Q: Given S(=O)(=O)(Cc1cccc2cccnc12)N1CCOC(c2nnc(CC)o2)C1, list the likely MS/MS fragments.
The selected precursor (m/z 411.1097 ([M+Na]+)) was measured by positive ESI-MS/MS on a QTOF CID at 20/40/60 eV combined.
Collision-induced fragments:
411.111 999; 142.065 776; 206.091 273; 149.032 81; 141.059 48; 115.056 45; 238.033 35; 347.150 31; 180.041 28; 141.054 20
